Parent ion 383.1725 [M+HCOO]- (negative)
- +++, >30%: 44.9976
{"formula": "C19H22N4O2", "rdbe": "11", "smiles": "c1cc(CNC(N)=O)ccc1C(=O)N1CCN(C)c2ccccc2C1", "instrument": "Orbitrap ID-X", "collision_energy": "NCE 15%"}
